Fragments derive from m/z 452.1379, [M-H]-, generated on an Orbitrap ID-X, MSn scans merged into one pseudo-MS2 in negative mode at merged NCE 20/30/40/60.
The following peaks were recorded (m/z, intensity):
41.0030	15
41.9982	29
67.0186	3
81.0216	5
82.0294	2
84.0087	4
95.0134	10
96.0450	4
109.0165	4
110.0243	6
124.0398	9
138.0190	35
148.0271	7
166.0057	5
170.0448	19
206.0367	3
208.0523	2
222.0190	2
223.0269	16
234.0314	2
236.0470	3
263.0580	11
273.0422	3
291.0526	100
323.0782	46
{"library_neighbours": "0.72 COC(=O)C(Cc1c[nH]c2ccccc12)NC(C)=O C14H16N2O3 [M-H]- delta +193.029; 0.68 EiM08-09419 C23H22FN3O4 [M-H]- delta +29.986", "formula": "C24H24ClN3O4", "precursor_ion": "C24H23ClN3O4-", "smiles": "COC(=O)C(Cc1c[nH]c2ccccc12)NC(=O)C1CC(=O)N(Cc2ccc(Cl)cc2)C1"}
